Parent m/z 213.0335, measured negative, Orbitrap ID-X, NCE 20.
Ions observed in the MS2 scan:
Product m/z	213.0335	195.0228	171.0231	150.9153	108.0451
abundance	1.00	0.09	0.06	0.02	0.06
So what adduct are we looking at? [M-H]-
Neutral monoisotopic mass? 214.0412
Formula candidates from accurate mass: C6H12FO5P (+0.6 ppm), C11H6F4 (+1.0 ppm), C6H12F2N2S2 (-1.0 ppm), C8H10N2O3S (-2.0 ppm), C9H3FN6 (+2.1 ppm); 9 CHNOPSFCl formulas within 5 ppm
What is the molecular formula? C8H10N2O3S
What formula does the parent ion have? C8H9N2O3S-
Chemical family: Benzene and substituted derivatives / Benzenesulfonamides
Functional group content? amide; aniline nitrogen; sulfonamide; benzene ring
Molecule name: sulfacetamide
What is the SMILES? CC(=O)NS(=O)(=O)c1ccc(N)cc1
